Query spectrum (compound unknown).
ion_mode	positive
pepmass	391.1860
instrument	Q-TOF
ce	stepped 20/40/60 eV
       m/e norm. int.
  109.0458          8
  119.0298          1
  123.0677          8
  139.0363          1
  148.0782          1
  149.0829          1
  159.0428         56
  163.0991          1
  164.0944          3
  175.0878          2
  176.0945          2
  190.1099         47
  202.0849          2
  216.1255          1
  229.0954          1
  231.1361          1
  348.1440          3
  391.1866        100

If [M+H]+ is correct, the neutral compound is 391.1860 - 1.0073 = 390.1787 Da.
Searched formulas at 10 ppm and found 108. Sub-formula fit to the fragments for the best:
C19H21F3N6 +1.9 ppm, 99%
C16H23ClN10 -2.2 ppm, 92%
C18H26ClF3N4 -2.8 ppm, 60%
C13H32ClN4O5P -3.0 ppm, 78%
C17H27FN2O7 -3.9 ppm, 88%
Only C19H21F3N6 explains m/z 109.0458, assigning it to C7H6F+; C16H23ClN10 does not.
The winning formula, C19H21F3N6, shows a +1.9 ppm deviation and RDBE 11.
Fragment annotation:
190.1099 C9H12N5+, loss of C10H10F3N
159.0428 C8H6F3+, loss of C11H16N6
109.0458 C7H6F+, loss of C12H16F2N6
The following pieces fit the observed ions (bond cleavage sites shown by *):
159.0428 *Cc1cccc(C(F)(F)F)c1
The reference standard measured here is 1-{5-ethyl-[1,2,4]triazolo[1,5-a]pyrimidin-7-yl}-4-{[3-(trifluoromethyl)phenyl]methyl}piperazine, C19H21F3N6, CCc1cc(N2CCN(Cc3cccc(C(F)(F)F)c3)CC2)n2ncnc2n1.
